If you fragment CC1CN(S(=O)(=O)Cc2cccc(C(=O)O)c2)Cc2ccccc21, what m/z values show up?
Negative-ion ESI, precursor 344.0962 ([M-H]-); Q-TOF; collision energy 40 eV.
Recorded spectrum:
strong (>30%): 210.0603 [C10H12NO2S-]
medium (5-30%): 63.9634 [O2S-] 64.9704 [HO2S-] 134.0366 [C8H6O2-] 135.0455 [C8H7O2-] 144.0814 [C10H10N-] 146.0967 [C10H12N-]
weak (<5%): 90.0475 [C7H6-]
